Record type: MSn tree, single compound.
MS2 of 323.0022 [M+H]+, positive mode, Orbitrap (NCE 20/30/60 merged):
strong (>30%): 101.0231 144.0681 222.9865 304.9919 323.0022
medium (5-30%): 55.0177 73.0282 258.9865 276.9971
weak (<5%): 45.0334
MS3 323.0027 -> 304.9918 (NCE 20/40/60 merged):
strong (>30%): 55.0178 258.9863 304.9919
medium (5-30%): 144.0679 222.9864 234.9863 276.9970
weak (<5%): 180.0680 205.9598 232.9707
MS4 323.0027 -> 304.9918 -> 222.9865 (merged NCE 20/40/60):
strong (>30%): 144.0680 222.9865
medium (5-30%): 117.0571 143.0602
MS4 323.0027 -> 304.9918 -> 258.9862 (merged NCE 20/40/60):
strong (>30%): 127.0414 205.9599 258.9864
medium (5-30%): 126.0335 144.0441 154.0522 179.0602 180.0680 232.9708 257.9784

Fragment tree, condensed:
C13H12BrN2O3+ -(H2O)-> C13H10BrN2O2+ -(C4H2O2)-> C9H8BrN2+
C13H12BrN2O3+ -(H2O)-> C13H10BrN2O2+ -(CH2O2)-> C12H8BrN2+
1. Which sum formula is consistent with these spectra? C13H11BrN2O3
2. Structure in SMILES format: O=C(O)CCC(=O)Nc1ccc(Br)c2cccnc12
